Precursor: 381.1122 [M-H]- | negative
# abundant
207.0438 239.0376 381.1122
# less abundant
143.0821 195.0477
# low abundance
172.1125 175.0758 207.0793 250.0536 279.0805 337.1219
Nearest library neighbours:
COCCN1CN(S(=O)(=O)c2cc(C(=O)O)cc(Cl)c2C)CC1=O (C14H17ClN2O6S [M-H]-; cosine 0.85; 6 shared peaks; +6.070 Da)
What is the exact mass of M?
382.1199
Candidate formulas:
C17H22N2O6S (-1.0 ppm), C18H15FN6O3 (+1.3 ppm), C13H19ClN10S (-2.3 ppm); 73 CHNOPSFCl formulas within 5 ppm
Best-fit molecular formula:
C17H22N2O6S
Peak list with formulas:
239.0376 C11H11O4S-; 207.0438 C6H11N2O4S-; 195.0477 C10H11O2S-; 143.0821 C6H11N2O2-
Structure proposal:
COCCN1CN(S(=O)(=O)c2cc(C(=O)O)cc3c2CCCC3)CC1=O
Instrument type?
Orbitrap ID-X
Which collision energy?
NCE 20
